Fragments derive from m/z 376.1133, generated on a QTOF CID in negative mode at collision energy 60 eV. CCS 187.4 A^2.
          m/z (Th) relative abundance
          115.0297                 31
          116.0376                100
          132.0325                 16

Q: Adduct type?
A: [M-H]-
Q: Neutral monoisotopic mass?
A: 377.1198
Q: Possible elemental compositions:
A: C21H19N3O2S (+2.1 ppm), C14H29Cl2NO4S (+3.0 ppm), C23H17F2NO2 (-5.7 ppm), C14H22ClFN5O2P (+5.9 ppm), C15H21ClF5NO2 (+6.6 ppm); 117 CHNOPSFCl formulas within 10 ppm
Q: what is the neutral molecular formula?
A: C21H19N3O2S
Q: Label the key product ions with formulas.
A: 116.0376 C7H4N2-; 115.0297 C7H3N2-
Q: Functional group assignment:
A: aniline nitrogen, sulfonamide, benzene ring, pyridine
Q: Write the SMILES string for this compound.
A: c1ccccc1CCN(c1ccccc1)S(=O)(=O)c1c[nH]c2ncccc12
